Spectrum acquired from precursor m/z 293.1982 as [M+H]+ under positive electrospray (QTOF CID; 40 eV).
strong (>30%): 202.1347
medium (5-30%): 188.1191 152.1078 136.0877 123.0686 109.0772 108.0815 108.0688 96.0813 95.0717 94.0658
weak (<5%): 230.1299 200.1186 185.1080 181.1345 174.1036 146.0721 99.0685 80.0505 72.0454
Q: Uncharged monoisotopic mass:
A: 292.1899
Q: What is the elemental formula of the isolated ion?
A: C15H25N4O2+
Q: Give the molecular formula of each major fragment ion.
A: 202.1347 C12H16N3+, 136.0877 C7H10N3+, 94.0658 C6H8N+
Q: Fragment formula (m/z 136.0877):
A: C7H10N3+
Q: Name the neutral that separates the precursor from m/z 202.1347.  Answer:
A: C3H9NO2
Q: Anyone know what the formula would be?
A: C15H24N4O2
Q: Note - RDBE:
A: 6
Q: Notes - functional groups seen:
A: amide; alcohol; tertiary amine; piperidine; pyrimidine
Q: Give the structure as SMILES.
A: Cc1cc(CN2CCCC(O)(CC(=O)N(C)C)C2)ncn1
